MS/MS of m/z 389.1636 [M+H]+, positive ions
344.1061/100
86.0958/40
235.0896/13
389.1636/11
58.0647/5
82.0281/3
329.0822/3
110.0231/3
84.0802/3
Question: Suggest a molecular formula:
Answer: C19H24N4O3S
Question: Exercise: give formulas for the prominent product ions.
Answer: 344.1061 C17H18N3O3S+; 235.0896 C12H15N2OS+; 86.0958 C5H12N+
Question: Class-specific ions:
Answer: 58.0647 = dimethyliminium
Question: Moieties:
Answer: amide; methoxy; tertiary amine; benzene ring; thiazole
Question: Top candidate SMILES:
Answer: COc1ccc(C)c2sc(N(CCCN(C)C)C(=O)c3cc(C)no3)nc12
Question: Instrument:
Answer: Orbitrap ID-X
Question: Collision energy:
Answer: 30% (normalized)
